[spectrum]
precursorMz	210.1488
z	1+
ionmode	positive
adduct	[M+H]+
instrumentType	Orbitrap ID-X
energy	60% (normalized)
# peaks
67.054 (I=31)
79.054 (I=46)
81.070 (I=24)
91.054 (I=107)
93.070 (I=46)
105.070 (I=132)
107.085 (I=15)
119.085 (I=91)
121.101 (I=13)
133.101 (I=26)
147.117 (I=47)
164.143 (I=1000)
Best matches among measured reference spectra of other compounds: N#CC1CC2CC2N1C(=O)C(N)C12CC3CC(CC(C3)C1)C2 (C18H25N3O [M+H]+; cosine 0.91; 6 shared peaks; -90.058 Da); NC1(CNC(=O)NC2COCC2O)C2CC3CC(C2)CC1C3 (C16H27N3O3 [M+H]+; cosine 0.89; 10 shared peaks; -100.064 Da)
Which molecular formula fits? C12H19NO2
Key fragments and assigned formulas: 164.143 C11H18N+; 147.117 C11H15+; 119.085 C9H11+; 93.070 C7H9+; 79.054 C6H7+
Compound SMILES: C(=O)(O)C(N)C12CC3CC(CC(C3)C1)C2
